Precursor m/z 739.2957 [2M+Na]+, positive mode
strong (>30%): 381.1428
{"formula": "C19H22N2O5", "precursor_ion": "C38H44N4NaO10+", "smiles": "Cc1noc(C)c1COc1ccc(CC(=O)N2CCCC2C(=O)O)cc1", "instrument": "Bruker timsTOF Pro 2", "collision_energy": "40 eV", "ccs": "245.9"}
